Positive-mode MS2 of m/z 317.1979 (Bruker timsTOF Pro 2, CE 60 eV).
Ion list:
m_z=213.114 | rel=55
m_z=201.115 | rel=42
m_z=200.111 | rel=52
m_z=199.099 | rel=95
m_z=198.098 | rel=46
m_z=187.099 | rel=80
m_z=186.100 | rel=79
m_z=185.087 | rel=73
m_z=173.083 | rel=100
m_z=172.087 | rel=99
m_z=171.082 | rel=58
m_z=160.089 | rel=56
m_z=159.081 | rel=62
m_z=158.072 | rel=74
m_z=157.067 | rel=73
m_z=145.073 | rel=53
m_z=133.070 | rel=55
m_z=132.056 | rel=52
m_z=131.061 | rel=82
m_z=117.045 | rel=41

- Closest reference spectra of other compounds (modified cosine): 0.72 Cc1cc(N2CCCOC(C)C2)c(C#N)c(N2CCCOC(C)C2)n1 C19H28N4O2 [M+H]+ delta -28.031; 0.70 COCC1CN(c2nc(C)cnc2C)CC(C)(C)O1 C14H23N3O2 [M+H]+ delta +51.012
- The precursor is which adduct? [M+H]+
- Theoretical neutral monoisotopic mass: 316.1899
- Elemental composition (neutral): C17H24N4O2
- What's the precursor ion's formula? C17H25N4O2+
- Major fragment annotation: 213.114 C12H13N4+; 199.099 C11H11N4+; 187.099 C10H11N4+; 173.083 C9H9N4+; 172.087 C10H10N3+; 160.089 C9H10N3+; 158.072 C9H8N3+; 132.056 C7H6N3+
- Which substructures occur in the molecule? nitrile; pyridine; morpholine
- Proposed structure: Cc1cc(N2CCOC(C)C2)nc(N2CCOC(C)C2)c1C#N
- What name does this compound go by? 4-methyl-2,6-bis(2-methylmorpholin-4-yl)pyridine-3-carbonitrile
